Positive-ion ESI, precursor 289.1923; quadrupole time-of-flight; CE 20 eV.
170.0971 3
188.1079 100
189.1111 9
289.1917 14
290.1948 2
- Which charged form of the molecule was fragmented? [M+H]+
- Formulas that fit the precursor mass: C15H29O3P (-1.4 ppm), C10H24N8S (+1.9 ppm), C17H24N2O2 (+4.3 ppm), C12H24F4N2O (+8.8 ppm), C14H25F5 (-9.1 ppm); 13 CHNOPSFCl formulas within 10 ppm
- Elemental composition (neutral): C17H24N2O2
- Annotate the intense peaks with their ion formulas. 188.1079 C12H14NO+
- Report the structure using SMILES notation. COCC1CCN1C(=O)c1cc(C)ccc1N1CCCC1
